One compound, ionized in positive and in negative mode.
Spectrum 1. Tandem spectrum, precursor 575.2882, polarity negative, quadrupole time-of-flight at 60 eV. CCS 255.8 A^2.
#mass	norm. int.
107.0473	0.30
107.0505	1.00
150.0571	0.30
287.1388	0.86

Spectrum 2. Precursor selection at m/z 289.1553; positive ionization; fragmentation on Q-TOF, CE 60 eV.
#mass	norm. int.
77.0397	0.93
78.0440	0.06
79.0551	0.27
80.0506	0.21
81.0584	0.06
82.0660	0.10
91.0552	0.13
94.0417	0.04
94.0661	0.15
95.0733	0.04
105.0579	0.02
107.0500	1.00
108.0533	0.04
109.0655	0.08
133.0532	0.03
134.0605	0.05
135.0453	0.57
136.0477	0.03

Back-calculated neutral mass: 288.1477 from 575.2882 as [2M-H]-; 288.1480 from 289.1553 as [M+H]+.
FORMULA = C16H20N2O3
FRAGMENTS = from the [M+H]+ precursor, 135.0453 C8H7O2+, 107.0500 C7H7O+, 80.0506 C5H6N+, 79.0551 C6H7+, 77.0397 C6H5+
SMILES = CCc1noc(CC)c1CNC(=O)c1ccc(O)cc1C
